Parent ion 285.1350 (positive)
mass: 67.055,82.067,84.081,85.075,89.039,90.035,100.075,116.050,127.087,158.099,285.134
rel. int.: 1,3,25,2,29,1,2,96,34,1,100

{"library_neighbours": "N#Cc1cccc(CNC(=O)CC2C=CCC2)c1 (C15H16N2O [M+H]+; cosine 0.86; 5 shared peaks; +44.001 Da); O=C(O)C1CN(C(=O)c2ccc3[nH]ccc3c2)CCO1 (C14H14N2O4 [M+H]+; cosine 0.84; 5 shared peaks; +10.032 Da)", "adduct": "[M+H-CH3OH]+", "neutral_mass": "316.1535", "candidate_formulas": "C16H20N4O3 (+1.3 ppm), C15H24O7 (+5.5 ppm), C16H20F4N2 (-7.3 ppm), C11H26F2N4S2 (-8.7 ppm), C13H24N4O3S (-9.4 ppm); 37 CHNOPSFCl formulas within 10 ppm", "formula": "C16H20N4O3", "smiles": "COC(=O)N1CCCC(NC(=O)NCc2ccc(C#N)cc2)C1", "instrument": "Bruker timsTOF Pro 2", "collision_energy": "stepped 20/40/60 eV", "ccs": "168.3"}
